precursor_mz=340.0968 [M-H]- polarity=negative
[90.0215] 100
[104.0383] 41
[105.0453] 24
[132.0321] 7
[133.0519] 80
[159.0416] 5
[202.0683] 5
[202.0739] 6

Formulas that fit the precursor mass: C16H16N5O2P (-0.2 ppm), C17H16ClN5O (-0.8 ppm), C15H21ClN3O2P (-5.6 ppm), C12H24NO6PS (-6.2 ppm); 74 CHNOPSFCl formulas within 10 ppm
Anyone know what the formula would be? C17H16ClN5O
Which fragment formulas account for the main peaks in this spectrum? 202.0739 C9H8N5O-, 133.0519 C6H5N4-, 132.0321 C5H2N5-
Assigned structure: c1(Cl)ccc(C2CC(NC(=O)c3cnc4c(c3)nnn4C)C2)cc1
Instrument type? Bruker timsTOF Pro 2
Energy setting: 40 eV
Collision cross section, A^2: 198.8
